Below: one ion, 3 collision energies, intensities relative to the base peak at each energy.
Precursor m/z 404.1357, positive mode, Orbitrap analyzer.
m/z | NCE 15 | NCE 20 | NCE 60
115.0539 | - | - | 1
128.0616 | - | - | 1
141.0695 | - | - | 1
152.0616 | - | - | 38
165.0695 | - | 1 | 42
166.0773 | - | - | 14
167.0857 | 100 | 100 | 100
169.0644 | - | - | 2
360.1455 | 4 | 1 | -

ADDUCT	[M+H]+
FRAGMENTS	167.0857 C13H11+; 166.0773 C13H10+; 165.0695 C13H9+
FORMULA	C21H17N5O4
SMILES	O=C(O)Cn1cnc2c(NC(=O)OC(c3ccccc3)c3ccccc3)ncnc21
